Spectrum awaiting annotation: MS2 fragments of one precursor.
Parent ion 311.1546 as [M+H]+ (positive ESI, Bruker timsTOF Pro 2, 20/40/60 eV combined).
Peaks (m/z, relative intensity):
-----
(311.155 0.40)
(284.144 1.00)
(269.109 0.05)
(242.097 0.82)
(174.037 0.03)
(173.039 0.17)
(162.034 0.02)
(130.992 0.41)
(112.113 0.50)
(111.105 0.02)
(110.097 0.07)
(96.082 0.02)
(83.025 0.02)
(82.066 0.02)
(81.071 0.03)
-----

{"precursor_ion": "C14H23N4O2S+", "neutral_losses": "CHN (hydrogen cyanide) to 284.144", "formula": "C14H22N4O2S", "rdbe": "6", "groups": "nitrile, sulfonamide, pyrazole", "smiles": "CC(C)n1cc(S(=O)(=O)N(C)C2(C#N)CCCCC2)cn1", "name": "N-(1-cyanocyclohexyl)-N-methyl-1-(propan-2-yl)-1H-pyrazole-4-sulfonamide"}
